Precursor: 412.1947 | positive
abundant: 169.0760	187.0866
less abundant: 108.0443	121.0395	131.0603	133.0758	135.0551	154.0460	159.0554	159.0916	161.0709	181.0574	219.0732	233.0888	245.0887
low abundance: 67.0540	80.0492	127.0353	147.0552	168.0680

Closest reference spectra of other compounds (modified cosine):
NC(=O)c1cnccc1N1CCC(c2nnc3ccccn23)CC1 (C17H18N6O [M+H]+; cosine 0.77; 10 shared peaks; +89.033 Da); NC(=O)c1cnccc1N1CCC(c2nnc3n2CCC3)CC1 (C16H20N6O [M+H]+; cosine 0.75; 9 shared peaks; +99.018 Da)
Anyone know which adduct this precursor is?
[M+H]+
Monoisotopic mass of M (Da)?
411.1871
Based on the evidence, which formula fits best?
C22H23F2N5O
Molecular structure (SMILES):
c1ccc(C(=O)N(C)C)c(N2CCC(c3ncc(-c4ccc(F)c(F)c4)[nH]3)CC2)n1
Instrument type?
Orbitrap ID-X
Collision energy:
NCE 60%
